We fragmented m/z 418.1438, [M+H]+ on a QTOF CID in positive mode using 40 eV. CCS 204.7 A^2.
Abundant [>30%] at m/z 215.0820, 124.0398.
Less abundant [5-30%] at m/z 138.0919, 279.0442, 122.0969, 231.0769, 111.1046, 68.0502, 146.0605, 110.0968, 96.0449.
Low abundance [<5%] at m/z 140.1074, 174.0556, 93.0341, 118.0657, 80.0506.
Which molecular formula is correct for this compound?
C20H23N3O5S
SMILES:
Cc1nc(C)c(C(=O)Nc2ccc(S(=O)(=O)N3CC4CC5CC4C3C5O)cc2)o1
